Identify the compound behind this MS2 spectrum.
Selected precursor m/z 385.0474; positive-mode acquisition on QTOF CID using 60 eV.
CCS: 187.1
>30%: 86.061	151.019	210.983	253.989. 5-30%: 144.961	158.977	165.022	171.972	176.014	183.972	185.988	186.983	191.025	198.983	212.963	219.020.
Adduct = [M+H]+
Formula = C15H14Cl2N4O4
Smiles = C1COC(C(=O)O)CN1C(=O)Nc1ccn(-c2ccc(Cl)cc2Cl)n1
